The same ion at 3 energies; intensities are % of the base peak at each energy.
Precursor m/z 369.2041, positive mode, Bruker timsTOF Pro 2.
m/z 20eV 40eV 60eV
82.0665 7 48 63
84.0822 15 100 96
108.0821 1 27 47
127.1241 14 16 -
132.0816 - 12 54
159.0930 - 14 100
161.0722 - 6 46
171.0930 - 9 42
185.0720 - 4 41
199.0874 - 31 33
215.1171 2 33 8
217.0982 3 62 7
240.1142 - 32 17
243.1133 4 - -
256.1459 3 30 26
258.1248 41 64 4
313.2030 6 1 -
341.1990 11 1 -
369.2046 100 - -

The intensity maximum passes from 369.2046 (C19H25N6O2+) at low energy to 159.0930 (C10H11N2+) at high energy.
adduct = [M+H]+
fragments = 341.1990 C19H25N4O2+, 240.1142 C14H14N3O+, 185.0720 C11H9N2O+, 161.0722 C9H9N2O+, 159.0930 C10H11N2+, 132.0816 C9H10N+, 84.0822 C5H10N+, 82.0665 C5H8N+
formula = C19H24N6O2
smiles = C1(n2nnc(C(=O)Nc3ccc4c(c3)CCCC(=O)N4)c2C)CCNCC1
